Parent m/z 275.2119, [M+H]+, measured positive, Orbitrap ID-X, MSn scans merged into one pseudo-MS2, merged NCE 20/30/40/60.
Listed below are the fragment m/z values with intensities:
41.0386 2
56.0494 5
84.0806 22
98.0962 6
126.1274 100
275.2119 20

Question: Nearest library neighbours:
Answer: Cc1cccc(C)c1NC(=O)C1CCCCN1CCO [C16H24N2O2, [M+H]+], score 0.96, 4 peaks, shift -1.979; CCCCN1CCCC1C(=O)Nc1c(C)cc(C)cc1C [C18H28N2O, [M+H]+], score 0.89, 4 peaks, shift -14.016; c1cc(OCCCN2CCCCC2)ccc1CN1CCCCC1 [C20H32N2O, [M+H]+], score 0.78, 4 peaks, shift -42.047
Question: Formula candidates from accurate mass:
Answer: C17H26N2O (+0.4 ppm), C14H27FN2O2 (-3.8 ppm)
Question: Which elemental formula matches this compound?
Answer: C17H26N2O
Question: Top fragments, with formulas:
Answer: 126.1274 C8H16N+, 98.0962 C6H12N+, 84.0806 C5H10N+, 56.0494 C3H6N+
Question: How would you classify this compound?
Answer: Carboxylic acids and derivatives / Amino acids, peptides, and analogues
Question: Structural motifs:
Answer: amide, tertiary amine, benzene ring, piperidine
Question: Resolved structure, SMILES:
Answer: CCCN1CCCCC1C(=O)Nc1c(C)cccc1C
Question: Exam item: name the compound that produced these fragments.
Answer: Ropivacaine
